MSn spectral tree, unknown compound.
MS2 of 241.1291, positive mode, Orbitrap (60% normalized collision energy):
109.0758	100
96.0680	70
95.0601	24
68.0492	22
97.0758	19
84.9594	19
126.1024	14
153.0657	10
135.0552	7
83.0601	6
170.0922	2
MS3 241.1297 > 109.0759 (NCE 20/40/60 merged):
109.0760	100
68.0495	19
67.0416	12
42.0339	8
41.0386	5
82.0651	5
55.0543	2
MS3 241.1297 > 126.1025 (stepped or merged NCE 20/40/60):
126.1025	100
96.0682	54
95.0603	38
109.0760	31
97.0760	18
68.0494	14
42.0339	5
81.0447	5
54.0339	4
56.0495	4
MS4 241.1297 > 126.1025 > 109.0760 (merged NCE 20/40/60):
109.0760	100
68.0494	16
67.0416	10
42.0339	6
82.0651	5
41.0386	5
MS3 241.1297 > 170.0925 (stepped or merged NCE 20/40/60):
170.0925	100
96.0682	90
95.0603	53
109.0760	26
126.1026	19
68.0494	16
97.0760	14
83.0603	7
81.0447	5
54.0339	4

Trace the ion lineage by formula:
C10H17N4O3+ -(C4H8N2O3)-> C6H9N2+
C10H17N4O3+ -(C4H5NO3)-> C6H12N3+ -(H3N)-> C6H9N2+
C10H17N4O3+ -(C3H5NO)-> C7H12N3O2+
Precursor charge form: [M+H]+
MolecularFormula: C10H16N4O3
Report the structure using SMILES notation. Cn1cncc1CC(NC(=O)CCN)C(=O)O
What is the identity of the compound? Anserine
